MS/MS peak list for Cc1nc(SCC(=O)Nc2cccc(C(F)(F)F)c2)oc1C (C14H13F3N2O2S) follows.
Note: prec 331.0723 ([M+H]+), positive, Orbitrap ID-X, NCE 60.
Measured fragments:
- s (>30%): 55.054	82.065	100.021 [C4H6NS+]	128.016 [C5H6NOS+]	142.032 [C6H8NOS+]
- m (5-30%): 41.038	42.034 [C2H4N+]	54.033 [C3H4N+]	58.995 [C2H3S+]	95.012	98.060 [C5H8NO+]	170.026 [C7H8NO2S+]	174.052 [C8H7F3N+]
- w (<5%): 67.041 [C4H5N+]	110.005 [C5H4NS+]	159.067
